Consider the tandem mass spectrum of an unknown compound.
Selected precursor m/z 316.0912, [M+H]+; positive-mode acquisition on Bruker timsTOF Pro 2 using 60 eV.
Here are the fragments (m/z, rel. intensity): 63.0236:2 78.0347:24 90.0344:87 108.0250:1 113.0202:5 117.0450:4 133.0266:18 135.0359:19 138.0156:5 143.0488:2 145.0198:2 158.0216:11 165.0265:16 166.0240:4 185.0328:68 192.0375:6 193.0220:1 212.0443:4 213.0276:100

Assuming [M+H]+, what neutral mass results? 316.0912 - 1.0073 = 315.0839 Da.
55 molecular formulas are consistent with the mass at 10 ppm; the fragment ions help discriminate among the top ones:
C13H12F3N3O3 +2.7 ppm, 99%
C11H17N5O2S2 +4.9 ppm, 99%
C11H9F4N7 -5.2 ppm, 99%
In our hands C13H12F3N3O3 and C11H9F4N7 covered the product ions equally; we went with C13H12F3N3O3 (+2.7 ppm, RDBE 8).
The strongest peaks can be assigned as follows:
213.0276 C9H4F3N2O+, loss of C4H9NO2
212.0443 C11H6N3O2+, loss of C2H7F3O
185.0328 C8H4F3N2+, loss of C5H9NO3
117.0450 C7H5N2+, loss of C6H8F3NO3
So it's O=C(NC1COCC1O)c1nc(C(F)(F)F)n2ccccc12, which fits C13H12F3N3O3.
